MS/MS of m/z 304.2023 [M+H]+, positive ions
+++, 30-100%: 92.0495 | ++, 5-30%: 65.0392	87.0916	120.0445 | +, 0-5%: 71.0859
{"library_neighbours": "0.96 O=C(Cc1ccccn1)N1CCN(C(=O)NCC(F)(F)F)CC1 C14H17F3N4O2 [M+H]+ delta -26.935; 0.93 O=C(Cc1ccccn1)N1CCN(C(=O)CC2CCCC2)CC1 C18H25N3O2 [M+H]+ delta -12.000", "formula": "C17H25N3O2", "smiles": "CCC(C)(C)C(=O)N1CCN(C(=O)Cc2ccccn2)CC1", "name": "2,2-dimethyl-1-{4-[2-(pyridin-2-yl)acetyl]piperazin-1-yl}butan-1-one", "instrument": "Bruker timsTOF Pro 2", "collision_energy": "60 eV", "ccs": "168.2"}
